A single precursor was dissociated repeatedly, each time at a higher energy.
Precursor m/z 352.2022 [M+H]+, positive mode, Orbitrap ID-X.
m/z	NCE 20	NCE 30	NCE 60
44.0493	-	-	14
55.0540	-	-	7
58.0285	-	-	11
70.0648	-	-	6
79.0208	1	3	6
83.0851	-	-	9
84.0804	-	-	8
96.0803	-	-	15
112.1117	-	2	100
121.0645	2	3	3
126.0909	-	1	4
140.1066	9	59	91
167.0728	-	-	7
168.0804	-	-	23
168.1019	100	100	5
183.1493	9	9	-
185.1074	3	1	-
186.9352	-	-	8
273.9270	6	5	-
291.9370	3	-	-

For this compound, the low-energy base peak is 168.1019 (C9H14NO2+) and the high-energy base peak is 112.1117 (C7H14N+).
Main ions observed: 168.1019 C9H14NO2+; 168.0804 C12H10N+; 140.1066 C8H14NO+; 112.1117 C7H14N+; 96.0803 C6H10N+; 58.0285 C2H4NO+; 44.0493 C2H6N+
Give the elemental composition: C21H25N3O2
Candidate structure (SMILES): O=C(CN1CCCCCCC1=O)NC(c1ccccc1)c1ccccn1
